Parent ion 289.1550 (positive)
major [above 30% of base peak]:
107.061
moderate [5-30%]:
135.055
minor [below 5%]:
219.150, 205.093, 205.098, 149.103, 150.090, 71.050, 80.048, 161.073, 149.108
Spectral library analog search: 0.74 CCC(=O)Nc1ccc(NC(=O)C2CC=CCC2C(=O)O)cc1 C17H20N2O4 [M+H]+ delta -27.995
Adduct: [M+H-H2O]+
Top-ranked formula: C16H22N2O4
Annotation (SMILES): CC(C)C(=O)Nc1ccc(NC(=O)CC(C)(C)C(=O)O)cc1
MS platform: Bruker timsTOF Pro 2
Collision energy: 40 eV
Collision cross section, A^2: 179.3
